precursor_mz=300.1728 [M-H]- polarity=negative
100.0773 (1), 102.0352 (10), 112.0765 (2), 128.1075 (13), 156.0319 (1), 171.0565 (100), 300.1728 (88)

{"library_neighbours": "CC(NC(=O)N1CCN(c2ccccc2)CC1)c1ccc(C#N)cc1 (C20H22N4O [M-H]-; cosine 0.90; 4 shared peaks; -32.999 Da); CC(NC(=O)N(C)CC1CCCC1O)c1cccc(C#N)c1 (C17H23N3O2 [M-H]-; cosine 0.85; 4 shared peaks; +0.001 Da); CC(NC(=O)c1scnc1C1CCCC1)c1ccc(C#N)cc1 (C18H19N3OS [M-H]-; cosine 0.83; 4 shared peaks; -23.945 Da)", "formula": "C17H23N3O2", "smiles": "N(C(=O)N1CCCC(C)(O)CC1)C(C)c1cccc(C#N)c1", "name": "N-[1-(3-cyanophenyl)ethyl]-4-hydroxy-4-methylazepane-1-carboxamide", "instrument": "Bruker timsTOF Pro 2", "collision_energy": "20 eV", "ccs": "174.9"}
